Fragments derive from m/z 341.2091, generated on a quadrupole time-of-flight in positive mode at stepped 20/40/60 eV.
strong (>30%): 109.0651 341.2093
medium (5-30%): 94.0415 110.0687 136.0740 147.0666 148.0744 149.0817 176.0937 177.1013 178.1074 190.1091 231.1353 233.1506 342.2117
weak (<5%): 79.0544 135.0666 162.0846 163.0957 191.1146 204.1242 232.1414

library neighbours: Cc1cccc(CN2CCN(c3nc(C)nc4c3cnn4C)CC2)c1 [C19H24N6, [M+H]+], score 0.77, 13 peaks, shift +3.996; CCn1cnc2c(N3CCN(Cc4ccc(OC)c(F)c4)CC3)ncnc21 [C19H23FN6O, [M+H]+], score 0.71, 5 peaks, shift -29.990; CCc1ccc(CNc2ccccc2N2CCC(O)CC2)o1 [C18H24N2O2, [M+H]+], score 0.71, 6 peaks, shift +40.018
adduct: [M+H]+
neutral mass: 340.2012
formula: C18H24N6O
rdbe: 10
smiles: CCc1ccc(CN2CCN(c3nc(C)nc4c3cnn4C)CC2)o1
